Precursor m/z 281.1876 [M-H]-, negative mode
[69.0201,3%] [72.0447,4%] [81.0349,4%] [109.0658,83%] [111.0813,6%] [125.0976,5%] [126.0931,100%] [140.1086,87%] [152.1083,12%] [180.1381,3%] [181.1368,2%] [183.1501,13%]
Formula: C15H26N2O3
Smiles: O=C(O)CCN1CCCN(C(=O)CC2CCCC2)CC1
Name: 3-[4-(2-cyclopentylacetyl)-1,4-diazepan-1-yl]propanoic acid
Instrument: Bruker timsTOF Pro 2
Collision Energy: 60 eV
Ccs: 171.0
